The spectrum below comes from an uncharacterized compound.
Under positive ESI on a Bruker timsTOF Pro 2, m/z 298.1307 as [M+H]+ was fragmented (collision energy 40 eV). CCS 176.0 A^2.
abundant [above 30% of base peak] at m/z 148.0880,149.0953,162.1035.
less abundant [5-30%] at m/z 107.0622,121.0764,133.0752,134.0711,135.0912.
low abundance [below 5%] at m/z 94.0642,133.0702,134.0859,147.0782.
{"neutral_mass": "297.1226", "precursor_ion": "C15H16N5O2+", "fragments": "162.1035 C9H12N3+; 148.0880 C8H10N3+; 134.0711 C7H8N3+; 133.0752 C8H9N2+; 121.0764 C7H9N2+", "formula": "C15H15N5O2", "rdbe": "11", "groups": "tertiary amine; furan; pyrimidine", "smiles": "Cc1ncc2c(n1)CN(Cc1nnc(-c3ccco3)o1)CC2"}
